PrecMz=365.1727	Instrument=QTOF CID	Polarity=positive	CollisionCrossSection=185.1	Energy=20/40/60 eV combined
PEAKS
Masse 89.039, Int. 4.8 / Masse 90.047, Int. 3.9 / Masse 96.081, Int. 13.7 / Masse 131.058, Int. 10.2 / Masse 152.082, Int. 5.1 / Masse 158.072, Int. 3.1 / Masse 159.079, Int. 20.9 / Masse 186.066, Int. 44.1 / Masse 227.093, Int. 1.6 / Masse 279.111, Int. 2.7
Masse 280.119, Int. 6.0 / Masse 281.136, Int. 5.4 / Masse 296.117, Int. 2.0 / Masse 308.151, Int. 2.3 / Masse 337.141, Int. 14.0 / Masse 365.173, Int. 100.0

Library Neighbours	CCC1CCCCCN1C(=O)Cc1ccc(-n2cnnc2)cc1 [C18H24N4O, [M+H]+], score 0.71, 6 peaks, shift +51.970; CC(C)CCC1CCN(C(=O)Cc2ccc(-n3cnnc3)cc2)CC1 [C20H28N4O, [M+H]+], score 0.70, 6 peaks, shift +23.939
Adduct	[M+H]+
Candidate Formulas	C19H20N6O2 (+1.8 ppm), C9H26F2N8OS2 (+4.2 ppm), C16H21F5N4 (-8.8 ppm); 75 CHNOPSFCl formulas within 10 ppm
Formula	C19H20N6O2
Smiles	Cc1nnc(C23CCC2CCN3C(=O)Cc2ccc(-n3cnnc3)cc2)o1
